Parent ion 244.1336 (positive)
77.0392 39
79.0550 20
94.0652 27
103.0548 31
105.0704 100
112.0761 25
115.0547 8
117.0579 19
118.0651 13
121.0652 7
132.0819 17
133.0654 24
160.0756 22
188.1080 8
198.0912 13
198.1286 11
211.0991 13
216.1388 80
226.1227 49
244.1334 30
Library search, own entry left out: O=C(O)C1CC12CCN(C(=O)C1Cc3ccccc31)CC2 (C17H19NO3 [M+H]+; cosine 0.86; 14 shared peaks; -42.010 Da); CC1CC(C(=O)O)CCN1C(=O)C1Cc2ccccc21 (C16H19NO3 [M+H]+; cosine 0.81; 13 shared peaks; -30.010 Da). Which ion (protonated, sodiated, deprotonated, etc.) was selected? [M+H]+. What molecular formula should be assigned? C15H17NO2. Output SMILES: O=C(C1Cc2ccccc21)N1CC(O)C2(CC2)C1. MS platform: Bruker timsTOF Pro 2. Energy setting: stepped 20/40/60 eV. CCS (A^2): 156.6.
